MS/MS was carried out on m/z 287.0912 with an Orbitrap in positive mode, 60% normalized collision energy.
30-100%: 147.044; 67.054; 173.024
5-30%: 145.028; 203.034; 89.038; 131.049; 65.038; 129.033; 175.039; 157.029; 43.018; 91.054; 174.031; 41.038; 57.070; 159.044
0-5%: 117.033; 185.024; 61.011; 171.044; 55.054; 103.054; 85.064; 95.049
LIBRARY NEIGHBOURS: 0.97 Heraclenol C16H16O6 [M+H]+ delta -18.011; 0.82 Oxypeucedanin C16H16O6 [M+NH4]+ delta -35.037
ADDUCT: [M+H]+
NEUTRAL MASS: 286.0841
FORMULA: C16H14O5
FRAGMENTS: 203.034 C11H7O4+, 173.024 C10H5O3+, 67.054 C5H7+
CLASS: Phenylpropanoids and polyketides > Coumarins and derivatives > Furanocoumarins
NP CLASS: Shikimates and Phenylpropanoids / Coumarins
SMILES: CC1(C)OC1COc1c2occc2cc2ccc(=O)oc12
NAME: Heraclenin
REPORTED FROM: Prangos uloptera, Ammi majus, Stauranthus perforatus and others
